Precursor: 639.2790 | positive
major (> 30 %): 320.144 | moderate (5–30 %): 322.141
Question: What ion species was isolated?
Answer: [2M+H]+
Question: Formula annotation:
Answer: C16H21N3O2S
Question: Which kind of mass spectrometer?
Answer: Bruker timsTOF Pro 2
Question: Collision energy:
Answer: 20 eV
Question: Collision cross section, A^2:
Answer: 246.2
